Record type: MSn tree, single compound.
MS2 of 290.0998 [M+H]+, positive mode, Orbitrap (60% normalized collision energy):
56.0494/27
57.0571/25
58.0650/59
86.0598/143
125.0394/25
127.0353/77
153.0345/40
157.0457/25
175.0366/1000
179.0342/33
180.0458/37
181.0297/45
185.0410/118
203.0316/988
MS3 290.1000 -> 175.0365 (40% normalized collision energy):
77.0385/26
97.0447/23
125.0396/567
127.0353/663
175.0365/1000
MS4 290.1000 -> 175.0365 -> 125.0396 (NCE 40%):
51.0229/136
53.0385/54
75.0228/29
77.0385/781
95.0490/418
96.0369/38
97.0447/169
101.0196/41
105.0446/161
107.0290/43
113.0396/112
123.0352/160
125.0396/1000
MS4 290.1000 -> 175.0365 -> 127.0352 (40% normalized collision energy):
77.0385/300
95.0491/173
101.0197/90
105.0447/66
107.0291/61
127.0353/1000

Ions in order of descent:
C13H15F3NO3+ -(C5H9NO2)-> C8H6F3O+ -(CF2)-> C7H6FO+
C13H15F3NO3+ -(C5H9NO2)-> C8H6F3O+ -(CHFO)-> C7H5F2+
Q: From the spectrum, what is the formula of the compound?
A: C13H14F3NO3
Q: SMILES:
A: O=C(O)c1ccc(CN2CCOCC2)c(C(F)(F)F)c1
